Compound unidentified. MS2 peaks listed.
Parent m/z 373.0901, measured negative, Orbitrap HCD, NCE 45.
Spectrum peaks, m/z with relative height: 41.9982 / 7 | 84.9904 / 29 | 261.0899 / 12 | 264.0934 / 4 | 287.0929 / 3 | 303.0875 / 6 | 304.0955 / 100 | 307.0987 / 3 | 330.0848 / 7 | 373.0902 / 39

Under [M-H]-, neutral M equals 373.0901 + 1.0073 = 374.0974 Da.
A 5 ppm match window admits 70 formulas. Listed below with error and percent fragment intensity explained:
C8H19F4N4O6P -1.2 ppm, 100%
C9H19ClF4N4O5 -1.7 ppm, 96%
C8H19F5N6OS2 -2.2 ppm, 100%
C18H13F3N4O2 -4.5 ppm, 100%
Fragment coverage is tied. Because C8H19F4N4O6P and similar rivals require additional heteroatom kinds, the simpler C18H13F3N4O2 is chosen (-4.5 ppm; RDBE 13).
Fragment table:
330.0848 C17H11F3N3O-, loss of isocyanic acid (CHNO)
307.0987 C17H12FN4O-, loss of CF2O
304.0955 C17H12N4O2-, loss of CF3
84.9904 CF3O-, loss of C17H12N4O
41.9982 CNO-, loss of C17H12F3N3O; cyanate
Fragmentation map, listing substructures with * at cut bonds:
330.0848 *c1cccc(-c2cc(Nc3ccc(OC(F)(F)F)cc3)ncn2)c1
304.0955 *Oc1ccc(Nc2cc(-c3cccc(C(N)=O)c3)ncn2)cc1
84.9904 *OC(F)(F)F
Compound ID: GNF-2; molecular formula C18H13F3N4O2; SMILES NC(=O)c1cccc(-c2cc(Nc3ccc(OC(F)(F)F)cc3)ncn2)c1
